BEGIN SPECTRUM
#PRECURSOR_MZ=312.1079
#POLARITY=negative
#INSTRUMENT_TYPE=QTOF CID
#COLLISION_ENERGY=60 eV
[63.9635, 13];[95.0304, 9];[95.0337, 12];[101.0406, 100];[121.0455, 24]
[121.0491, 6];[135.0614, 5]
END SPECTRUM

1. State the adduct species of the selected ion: [M-H]-
2. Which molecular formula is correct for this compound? C15H20FNO3S
3. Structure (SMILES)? C(C)C(C(=O)NC1CCS(=O)(=O)CC1)c1ccc(F)cc1
4. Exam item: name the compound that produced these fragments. N-(1,1-dioxo-1lambda6-thian-4-yl)-2-(4-fluorophenyl)butanamide
